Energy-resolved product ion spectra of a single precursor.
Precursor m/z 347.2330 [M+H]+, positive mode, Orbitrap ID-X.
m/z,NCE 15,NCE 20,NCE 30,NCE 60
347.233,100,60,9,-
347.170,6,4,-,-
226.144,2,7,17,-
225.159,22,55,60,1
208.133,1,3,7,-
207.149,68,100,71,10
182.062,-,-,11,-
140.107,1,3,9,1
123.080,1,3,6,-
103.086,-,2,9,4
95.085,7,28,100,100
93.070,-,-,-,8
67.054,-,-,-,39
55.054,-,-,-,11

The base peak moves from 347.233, C20H31N2O3+, at the lowest energy to 95.085, C7H11+, at the highest.
Fragment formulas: 225.159 C12H21N2O2+; 207.149 C12H19N2O+; 95.085 C7H11+; 67.054 C5H7+; 55.054 C4H7+. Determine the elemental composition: C20H30N2O3. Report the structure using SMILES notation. O=C(NC1COCC1NC(=O)C1CCC=CCC1)C1CCC=CCC1.
